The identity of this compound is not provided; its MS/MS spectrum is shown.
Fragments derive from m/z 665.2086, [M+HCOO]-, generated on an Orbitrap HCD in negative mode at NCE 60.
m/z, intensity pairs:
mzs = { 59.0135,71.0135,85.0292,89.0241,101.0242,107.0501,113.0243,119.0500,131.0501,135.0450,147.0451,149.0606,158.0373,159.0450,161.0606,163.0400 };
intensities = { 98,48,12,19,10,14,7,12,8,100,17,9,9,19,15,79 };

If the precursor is [M+HCOO]-, then M = 665.2086 - 44.9982 = 620.2104 Da.
My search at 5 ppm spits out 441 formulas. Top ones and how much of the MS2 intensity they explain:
C36H33F4O3P +0.1 ppm, 100%
C24H29FN10O9 +0.2 ppm, 100%
C28H38F2O11S +0.2 ppm, 100%
C30H36O14 -0.2 ppm, 100%
C37H33ClF4O2 -0.2 ppm, 100%
Rather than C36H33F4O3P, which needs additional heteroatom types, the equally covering C30H36O14 is selected (-0.2 ppm, RDBE 13).
Can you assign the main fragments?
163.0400 C9H7O3-, loss of C22H30O13
161.0606 C10H9O2-, loss of C21H28O14
159.0450 C10H7O2-, loss of C21H30O14
147.0451 C9H7O2-, loss of C22H30O14
135.0450 C8H7O2-, loss of C23H30O14
107.0501 C7H7O-, loss of C24H30O15
89.0241 C3H5O3-, loss of C28H32O13
71.0135 C3H3O2-, loss of C28H34O14
59.0135 C2H3O2-, loss of C29H34O14; acetate or sugar cross-ring ion
Which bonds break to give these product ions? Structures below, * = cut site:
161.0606 *C(*)OC(=O)C=Cc1ccccc1
159.0450 *C(*)OC(=O)C=Cc1ccccc1
147.0451 *OC(=O)C=Cc1ccccc1
71.0135 *C=CC(=O)O*
Identified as CC1=CC(=O)C2(OC3OC(C)C(O)C(O)C3OC(=O)C=Cc3ccccc3)C=COC(OC3OC(CO)C(O)C(O)C3O)C12 (molecular formula C30H36O14).
Chemical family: Terpene glycosides
